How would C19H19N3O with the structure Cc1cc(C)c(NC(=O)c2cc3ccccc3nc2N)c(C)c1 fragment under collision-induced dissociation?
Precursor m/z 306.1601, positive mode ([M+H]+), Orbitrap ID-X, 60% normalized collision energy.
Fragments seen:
MZ=105.0695 | I=17 | ann=C8H9+,
MZ=116.0491 | I=97 | ann=C8H6N+,
MZ=119.0851 | I=12 | ann=C9H11+,
MZ=143.0600 | I=100 | ann=C9H7N2+,
MZ=161.0706 | I=25,
MZ=171.0551 | I=60 | ann=C10H7N2O+,
MZ=256.0995 | I=12 | ann=C18H12N2+,
MZ=288.1498 | I=10 | ann=C19H18N3+
